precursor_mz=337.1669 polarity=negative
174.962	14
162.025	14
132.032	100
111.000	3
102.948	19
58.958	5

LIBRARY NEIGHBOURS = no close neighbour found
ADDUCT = [M-H]-
FORMULA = C19H22N4O2
FRAGMENTS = 132.032 C7H4N2O-
SMILES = CN(C)Cc1noc2ccc(NC(=O)NCCc3ccccc3)cc12
INSTRUMENT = Orbitrap ID-X
COLLISION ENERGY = NCE 60
